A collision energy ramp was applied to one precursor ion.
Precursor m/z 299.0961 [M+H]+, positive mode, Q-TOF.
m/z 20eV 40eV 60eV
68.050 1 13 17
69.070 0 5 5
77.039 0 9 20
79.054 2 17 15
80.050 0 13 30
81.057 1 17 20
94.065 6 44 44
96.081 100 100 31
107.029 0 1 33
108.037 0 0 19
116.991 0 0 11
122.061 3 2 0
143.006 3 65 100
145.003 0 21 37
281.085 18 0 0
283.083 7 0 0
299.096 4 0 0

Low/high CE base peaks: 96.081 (C6H10N+) / 143.006 (C7H5ClF+).
From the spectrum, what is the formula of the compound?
C14H16ClFN2O2
Structural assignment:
c1cc(Cl)cc(F)c1CNC(=O)N1CC(O)C2(CC2)C1
Identify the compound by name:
N-[(4-chloro-2-fluorophenyl)methyl]-7-hydroxy-5-azaspiro[2.4]heptane-5-carboxamide
